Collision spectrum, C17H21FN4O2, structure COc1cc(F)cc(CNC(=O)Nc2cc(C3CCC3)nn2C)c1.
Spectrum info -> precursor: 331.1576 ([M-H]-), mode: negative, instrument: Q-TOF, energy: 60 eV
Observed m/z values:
m/z int Ion
107.049 89 C7H7O-
120.057 12 C6H6N3-
122.073 100 C6H8N3-
135.080 5
150.104 8 C8H12N3-
